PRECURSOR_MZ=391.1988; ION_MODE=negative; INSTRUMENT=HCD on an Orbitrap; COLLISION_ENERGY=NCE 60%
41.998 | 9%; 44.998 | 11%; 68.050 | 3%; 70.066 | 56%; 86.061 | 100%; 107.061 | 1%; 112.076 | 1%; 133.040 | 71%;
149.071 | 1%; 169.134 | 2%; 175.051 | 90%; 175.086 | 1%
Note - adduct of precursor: [M+HCOO]-
exact_mass_neutral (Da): 346.2005
What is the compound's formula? C18H26N4O3
Can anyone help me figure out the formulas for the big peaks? 175.051 C9H7N2O2-, 133.040 C7H5N2O-, 86.061 C4H8NO-, 70.066 C4H8N-, 41.998 CNO-
List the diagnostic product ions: 41.998 = cyanate
Inferred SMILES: CC(=O)Nc1cccc(NC(=O)N2CCCN(C(=O)C(C)C)CC2)c1
